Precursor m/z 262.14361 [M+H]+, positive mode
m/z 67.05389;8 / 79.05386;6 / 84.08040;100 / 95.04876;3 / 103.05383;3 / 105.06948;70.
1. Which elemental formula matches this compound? C15H19NO3
2. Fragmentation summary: 105.06948 C8H9+, 103.05383 C8H7+, 84.08040 C5H10N+, 79.05386 C6H7+, 67.05389 C5H7+
3. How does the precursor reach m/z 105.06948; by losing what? C7H11NO3
4. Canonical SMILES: Cc1cccc(CC(=O)NC2(C(=O)O)CCCC2)c1
5. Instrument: Orbitrap ID-X
6. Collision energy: NCE 60%
